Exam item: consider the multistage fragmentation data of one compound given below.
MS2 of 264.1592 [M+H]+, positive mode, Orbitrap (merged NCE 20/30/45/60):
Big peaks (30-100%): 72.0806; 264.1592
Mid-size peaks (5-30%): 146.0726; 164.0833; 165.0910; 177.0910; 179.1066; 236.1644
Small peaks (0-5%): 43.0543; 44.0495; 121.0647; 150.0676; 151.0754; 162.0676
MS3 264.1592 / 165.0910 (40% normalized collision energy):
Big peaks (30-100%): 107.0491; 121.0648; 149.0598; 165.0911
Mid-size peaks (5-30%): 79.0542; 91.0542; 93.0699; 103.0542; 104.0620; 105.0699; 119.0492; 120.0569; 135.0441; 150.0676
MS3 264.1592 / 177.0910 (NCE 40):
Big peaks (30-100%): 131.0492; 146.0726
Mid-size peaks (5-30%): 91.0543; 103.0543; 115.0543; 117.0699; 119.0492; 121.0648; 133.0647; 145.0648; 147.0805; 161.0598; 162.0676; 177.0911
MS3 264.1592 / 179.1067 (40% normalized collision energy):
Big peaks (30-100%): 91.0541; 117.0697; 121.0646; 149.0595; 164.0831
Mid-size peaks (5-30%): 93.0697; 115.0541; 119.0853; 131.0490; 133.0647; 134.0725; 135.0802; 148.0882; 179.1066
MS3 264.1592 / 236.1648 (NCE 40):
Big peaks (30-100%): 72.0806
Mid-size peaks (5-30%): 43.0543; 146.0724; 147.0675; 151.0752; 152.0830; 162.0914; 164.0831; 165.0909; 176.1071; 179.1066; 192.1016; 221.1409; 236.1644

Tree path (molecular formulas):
C15H22NO3+, minus C5H9NO gives C10H13O2+
C15H22NO3+, minus C4H9NO gives C11H13O2+
C15H22NO3+, minus C4H7NO gives C11H15O2+
C15H22NO3+, minus CO gives C14H22NO2+
formula	C15H21NO3
smiles	CCCN1CCc2cc(OC)c(OC)cc2CC1=O
